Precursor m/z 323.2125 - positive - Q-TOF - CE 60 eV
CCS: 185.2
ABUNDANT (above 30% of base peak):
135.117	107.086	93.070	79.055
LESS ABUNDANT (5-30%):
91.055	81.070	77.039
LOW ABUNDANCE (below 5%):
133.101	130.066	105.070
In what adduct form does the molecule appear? [M+H]+
Which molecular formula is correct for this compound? C21H26N2O
Inferred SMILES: O=C(CCn1ccc2ccccc21)NC12CC3CC(CC(C3)C1)C2
